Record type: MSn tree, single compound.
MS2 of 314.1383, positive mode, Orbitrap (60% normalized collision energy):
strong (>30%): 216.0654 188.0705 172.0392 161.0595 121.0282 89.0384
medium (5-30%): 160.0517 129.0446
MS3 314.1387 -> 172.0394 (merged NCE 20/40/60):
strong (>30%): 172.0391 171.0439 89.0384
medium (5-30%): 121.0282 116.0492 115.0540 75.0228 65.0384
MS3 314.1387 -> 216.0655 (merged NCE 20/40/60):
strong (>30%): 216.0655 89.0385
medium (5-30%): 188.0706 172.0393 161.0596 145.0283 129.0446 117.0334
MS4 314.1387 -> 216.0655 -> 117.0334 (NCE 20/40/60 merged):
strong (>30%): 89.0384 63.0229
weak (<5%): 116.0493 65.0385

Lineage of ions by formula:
C18H20NO4+ -(C8H14O2)-> C10H6NO2+
C18H20NO4+ -(C6H10O)-> C12H10NO3+ -(C4H5NO2)-> C8H5O+
adduct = [M+H]+
formula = C18H19NO4
smiles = O=C(c1cc(=O)c2ccccc2o1)N1CCOC12CCCCC2
